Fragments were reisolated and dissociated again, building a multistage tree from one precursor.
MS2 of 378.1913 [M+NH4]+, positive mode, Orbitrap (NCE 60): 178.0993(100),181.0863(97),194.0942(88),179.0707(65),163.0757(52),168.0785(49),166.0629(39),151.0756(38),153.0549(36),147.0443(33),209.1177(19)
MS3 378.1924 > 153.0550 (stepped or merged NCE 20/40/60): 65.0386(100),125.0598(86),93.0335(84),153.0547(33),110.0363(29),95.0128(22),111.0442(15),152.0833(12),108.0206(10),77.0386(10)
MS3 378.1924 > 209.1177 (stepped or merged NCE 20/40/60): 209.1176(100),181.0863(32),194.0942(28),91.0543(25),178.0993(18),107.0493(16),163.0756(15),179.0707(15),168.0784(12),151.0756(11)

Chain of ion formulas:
C20H28NO6+ -(C12H19NO3)-> C8H9O3+
C20H28NO6+ -(C8H11NO3)-> C12H17O3+
Formula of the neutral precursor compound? C20H24O6. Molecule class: Benzenoids > Benzene and substituted derivatives > Phenylpropanes. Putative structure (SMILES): c1(OC)cc(C=O)ccc1OC(C)Cc1cc(OC)c(OC)c(OC)c1. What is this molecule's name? 3-methoxy-4-[1-(3,4,5-trimethoxyphenyl)propan-2-yloxy]benzaldehyde.
